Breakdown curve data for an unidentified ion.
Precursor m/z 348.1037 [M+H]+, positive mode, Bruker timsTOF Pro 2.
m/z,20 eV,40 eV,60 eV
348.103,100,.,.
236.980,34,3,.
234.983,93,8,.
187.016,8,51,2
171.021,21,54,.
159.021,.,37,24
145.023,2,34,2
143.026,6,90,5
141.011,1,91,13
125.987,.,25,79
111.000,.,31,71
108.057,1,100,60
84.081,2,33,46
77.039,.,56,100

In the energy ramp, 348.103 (C15H23ClNO4S+) starts as the base peak and 77.039 (C6H5+) ends as it.
Question: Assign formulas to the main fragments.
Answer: 234.983 C8H8ClO4S+, 171.021 C8H8ClO2+, 159.021 C7H8ClO2+, 143.026 C7H8ClO+, 141.011 C7H6ClO+, 111.000 C6H4Cl+, 84.081 C5H10N+, 77.039 C6H5+
Question: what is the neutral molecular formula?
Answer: C15H22ClNO4S
Question: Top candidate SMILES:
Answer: CCC1CCCCN1S(=O)(=O)c1cc(OC)c(Cl)cc1OC
